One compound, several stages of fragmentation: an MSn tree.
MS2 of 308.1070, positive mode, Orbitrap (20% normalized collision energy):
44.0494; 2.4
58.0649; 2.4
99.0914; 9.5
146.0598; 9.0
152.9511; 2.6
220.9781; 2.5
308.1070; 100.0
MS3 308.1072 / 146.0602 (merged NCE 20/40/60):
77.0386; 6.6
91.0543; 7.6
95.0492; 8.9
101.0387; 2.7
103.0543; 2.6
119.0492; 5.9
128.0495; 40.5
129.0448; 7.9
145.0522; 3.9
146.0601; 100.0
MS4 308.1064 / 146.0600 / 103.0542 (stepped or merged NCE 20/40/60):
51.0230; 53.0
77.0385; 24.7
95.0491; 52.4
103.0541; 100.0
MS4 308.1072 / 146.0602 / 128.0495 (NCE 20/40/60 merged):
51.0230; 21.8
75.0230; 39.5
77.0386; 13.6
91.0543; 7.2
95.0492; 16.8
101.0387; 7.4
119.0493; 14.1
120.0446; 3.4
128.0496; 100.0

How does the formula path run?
C14H18N3O3S+, minus C5H10N2O2S gives C9H8NO+, minus CHNO gives C8H7+
C14H18N3O3S+, minus C5H10N2O2S gives C9H8NO+, minus H2O gives C9H6N+
- How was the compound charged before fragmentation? [M+H]+
- Composition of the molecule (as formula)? C14H17N3O3S
- SMILES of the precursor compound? c12cc[nH]c(=O)c1cccc2S(=O)(=O)N1CCCNCC1
- State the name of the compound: Hydroxyfasudil
